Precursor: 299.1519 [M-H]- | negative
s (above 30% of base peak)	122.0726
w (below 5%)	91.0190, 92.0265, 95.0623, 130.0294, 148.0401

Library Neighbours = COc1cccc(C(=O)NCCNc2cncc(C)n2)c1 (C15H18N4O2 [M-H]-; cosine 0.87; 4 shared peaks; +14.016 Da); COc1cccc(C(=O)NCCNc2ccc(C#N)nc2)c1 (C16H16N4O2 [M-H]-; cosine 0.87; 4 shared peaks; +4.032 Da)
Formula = C16H20N4O2
Name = N-{2-[(3,6-dimethylpyrazin-2-yl)amino]ethyl}-3-methoxybenzamide
Smiles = COc1cccc(C(=O)NCCNc2nc(C)cnc2C)c1
Instrument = Bruker timsTOF Pro 2
Collision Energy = 60 eV
Ccs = 178.3
